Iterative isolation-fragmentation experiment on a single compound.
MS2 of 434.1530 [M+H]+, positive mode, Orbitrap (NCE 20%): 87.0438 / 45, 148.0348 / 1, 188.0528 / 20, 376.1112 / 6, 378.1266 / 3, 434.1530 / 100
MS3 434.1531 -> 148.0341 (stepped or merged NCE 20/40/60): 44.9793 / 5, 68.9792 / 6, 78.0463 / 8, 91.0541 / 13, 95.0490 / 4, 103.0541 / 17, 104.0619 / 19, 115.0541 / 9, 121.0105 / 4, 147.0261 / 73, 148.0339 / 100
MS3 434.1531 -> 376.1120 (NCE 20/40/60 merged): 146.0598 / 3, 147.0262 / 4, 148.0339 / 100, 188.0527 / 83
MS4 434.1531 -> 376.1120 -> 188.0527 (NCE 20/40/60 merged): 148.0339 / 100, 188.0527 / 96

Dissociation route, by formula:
C24H24N3O3S+ -(C3H6O)-> C21H18N3O2S+ -(C10H8N2O2)-> C11H10NS+
Question: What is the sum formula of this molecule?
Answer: C24H23N3O3S
Question: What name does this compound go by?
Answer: PHT-7.3
Question: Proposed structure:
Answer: C1CCOC(Cc2nn(Cc3nc(-c4ccc(C)cc4)cs3)c(=O)c3ccccc23)O1
